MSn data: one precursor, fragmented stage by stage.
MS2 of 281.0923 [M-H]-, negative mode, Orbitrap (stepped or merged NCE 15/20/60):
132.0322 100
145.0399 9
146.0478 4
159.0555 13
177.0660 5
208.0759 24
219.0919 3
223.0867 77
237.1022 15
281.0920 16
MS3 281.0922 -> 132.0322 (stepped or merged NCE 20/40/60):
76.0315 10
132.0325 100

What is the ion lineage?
C16H13N2O3- -(C9H9O2)-> C7H4N2O-
{"formula": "C16H14N2O3", "class": "Benzopyrazoles / Indazoles", "name": "bendazac", "smiles": "O=C(O)COc1nn(Cc2ccccc2)c2ccccc12"}
